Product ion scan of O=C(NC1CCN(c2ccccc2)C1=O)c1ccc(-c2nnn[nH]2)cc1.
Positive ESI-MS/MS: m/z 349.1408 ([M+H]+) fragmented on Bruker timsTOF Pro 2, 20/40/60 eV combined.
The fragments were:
strong (>30%): 145.041 [C8H5N2O+] 321.135
medium (5-30%): 90.034 [C6H4N+] 130.029 [C8H4NO+] 160.076 [C10H10NO+] 89.039 [C7H5+] 117.046 [C7H5N2+] 349.141 [C18H17N6O2+] 117.034 [C8H5O+] 173.045 [C8H5N4O+]
weak (<5%): 132.082 [C9H10N+] 106.065 [C7H8N+]
